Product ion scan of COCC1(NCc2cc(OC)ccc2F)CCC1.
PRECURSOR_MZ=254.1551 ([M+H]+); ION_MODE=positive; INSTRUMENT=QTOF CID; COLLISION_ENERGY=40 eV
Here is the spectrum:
Dominant: m/z 109.0452	139.0559
Intermediate: m/z 67.0544	83.0289	91.0550	96.0373
Minor: m/z 95.0296	124.0323
